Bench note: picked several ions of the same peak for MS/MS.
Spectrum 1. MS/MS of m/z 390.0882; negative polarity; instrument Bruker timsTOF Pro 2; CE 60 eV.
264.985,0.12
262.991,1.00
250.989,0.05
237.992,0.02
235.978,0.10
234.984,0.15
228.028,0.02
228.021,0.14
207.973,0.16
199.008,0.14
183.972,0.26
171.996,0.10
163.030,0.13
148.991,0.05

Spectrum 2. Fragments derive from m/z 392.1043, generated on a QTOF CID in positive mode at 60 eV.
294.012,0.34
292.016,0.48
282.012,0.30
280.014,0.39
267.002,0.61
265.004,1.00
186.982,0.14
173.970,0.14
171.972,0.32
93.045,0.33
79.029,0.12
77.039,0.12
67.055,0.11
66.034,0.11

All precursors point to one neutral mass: 391.0955 from 390.0882 as [M-H]-, 391.0970 from 392.1043 as [M+H]+.
Q: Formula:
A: C18H19Cl2N5O
Q: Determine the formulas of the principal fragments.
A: from the [M+H]+ precursor, 292.016 C12H8Cl2N5+, 265.004 C11H7Cl2N4+, 77.039 C6H5+, 67.055 C5H7+, 66.034 C4H4N+
Q: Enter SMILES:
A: CC1CC(CNc2ccc3nnc(-c4cc(Cl)cc(Cl)c4)n3n2)CCO1
Q: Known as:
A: 3-(3,5-dichlorophenyl)-N-[(2-methyloxan-4-yl)methyl]-[1,2,4]triazolo[4,3-b]pyridazin-6-amine
